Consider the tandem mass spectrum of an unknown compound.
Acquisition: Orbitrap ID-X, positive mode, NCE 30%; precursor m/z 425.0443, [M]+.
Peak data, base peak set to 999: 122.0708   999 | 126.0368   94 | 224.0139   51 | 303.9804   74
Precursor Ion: C12H19N4O7P2S+
Formula: C12H19N4O7P2S+
Groups: phosphate, thiazole, pyrimidine
Smiles: c1nc(C)nc(N)c1C[n+]1csc(CCOP(=O)(O)OP(=O)(O)O)c1C
Name: thiamine diphosphate
Main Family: Enterobacteriaceae
